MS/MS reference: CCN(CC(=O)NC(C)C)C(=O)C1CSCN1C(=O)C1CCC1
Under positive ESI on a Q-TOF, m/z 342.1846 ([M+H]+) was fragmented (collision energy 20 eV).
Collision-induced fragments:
198.059:999 170.064:872 283.111:342 83.049:161 145.134:89 200.056:61 88.021:47
